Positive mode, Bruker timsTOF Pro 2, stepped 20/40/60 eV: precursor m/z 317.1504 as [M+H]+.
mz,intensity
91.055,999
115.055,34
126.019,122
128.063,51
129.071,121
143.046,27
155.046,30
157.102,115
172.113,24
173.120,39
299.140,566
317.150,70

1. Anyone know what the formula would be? C17H20N2O4
2. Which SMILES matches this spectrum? COc1cc(C(=O)N2CCCC(CO)(c3ccccc3)C2)on1
3. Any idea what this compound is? [1-(3-methoxy-1,2-oxazole-5-carbonyl)-3-phenylpiperidin-3-yl]methanol
